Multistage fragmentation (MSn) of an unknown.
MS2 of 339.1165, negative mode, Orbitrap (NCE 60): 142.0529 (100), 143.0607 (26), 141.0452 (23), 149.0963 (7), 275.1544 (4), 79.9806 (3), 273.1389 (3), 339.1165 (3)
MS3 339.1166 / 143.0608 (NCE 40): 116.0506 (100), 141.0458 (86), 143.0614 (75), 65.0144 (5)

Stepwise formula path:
C19H19N2O2S-, minus C10H12O2S gives C9H7N2-
1. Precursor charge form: [M-H]-
2. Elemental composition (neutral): C19H20N2O2S
3. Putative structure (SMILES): c12ccccc1ncc(NS(=O)(=O)c1c(C)c(C)cc(C)c1C)c2
4. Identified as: 2,3,5,6-tetramethyl-N-(quinolin-3-yl)benzene-1-sulfonamide
